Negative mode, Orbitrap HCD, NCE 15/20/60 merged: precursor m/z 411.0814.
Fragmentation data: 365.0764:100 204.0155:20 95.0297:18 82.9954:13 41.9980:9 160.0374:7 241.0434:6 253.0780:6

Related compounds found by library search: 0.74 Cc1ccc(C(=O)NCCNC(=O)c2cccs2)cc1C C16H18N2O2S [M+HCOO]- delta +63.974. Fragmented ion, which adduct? [M+HCOO]-. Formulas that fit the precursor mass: C20H15FN2O2S (-1.7 ppm), C12H24Cl2O8 (-4.4 ppm), C11H15F5N2O6 (-5.0 ppm); 78 CHNOPSFCl formulas within 5 ppm. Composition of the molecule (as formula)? C20H15FN2O2S. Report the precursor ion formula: C21H16FN2O4S-. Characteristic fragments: 41.9980 = cyanate. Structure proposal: c1(NC(=O)c2ccc(F)cc2)ccc2c(c1)N(C(=O)c1cccs1)CC2.
